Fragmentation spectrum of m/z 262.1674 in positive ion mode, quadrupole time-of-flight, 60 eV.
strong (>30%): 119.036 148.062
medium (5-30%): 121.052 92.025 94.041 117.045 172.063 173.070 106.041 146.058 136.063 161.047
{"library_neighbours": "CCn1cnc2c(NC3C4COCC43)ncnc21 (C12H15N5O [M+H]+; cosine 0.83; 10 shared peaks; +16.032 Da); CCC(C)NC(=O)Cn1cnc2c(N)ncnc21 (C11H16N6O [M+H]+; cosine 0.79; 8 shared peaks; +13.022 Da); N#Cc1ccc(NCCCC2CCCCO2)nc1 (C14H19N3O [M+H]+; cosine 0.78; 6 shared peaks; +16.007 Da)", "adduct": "[M+H]+", "candidate_formulas": "C10H20FN5O2 (+0.1 ppm), C12H24ClN3O (-2.6 ppm), C13H19N5O (+4.5 ppm), C8H19F4N5 (+9.4 ppm), C12H23NO5 (+9.6 ppm); 8 CHNOPSFCl formulas within 10 ppm", "formula": "C13H19N5O", "groups": "pyrrolidine; imidazole; pyrimidine", "smiles": "CC(C)COC1CCN(c2ncnc3nc[nH]c23)C1"}
